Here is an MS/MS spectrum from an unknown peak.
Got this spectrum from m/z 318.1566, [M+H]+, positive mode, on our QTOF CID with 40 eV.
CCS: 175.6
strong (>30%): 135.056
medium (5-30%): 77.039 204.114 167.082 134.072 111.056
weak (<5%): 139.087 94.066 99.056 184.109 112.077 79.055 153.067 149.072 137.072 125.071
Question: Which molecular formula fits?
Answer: C15H19N5O3
Question: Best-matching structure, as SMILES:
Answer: Cn1cc(OC2COCC2NC(=O)c2cc(C3CC3)[nH]n2)cn1
Question: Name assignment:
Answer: 5-cyclopropyl-N-[(3S,4S)-4-[(1-methyl-1H-pyrazol-4-yl)oxy]oxolan-3-yl]-1H-pyrazole-3-carboxamide
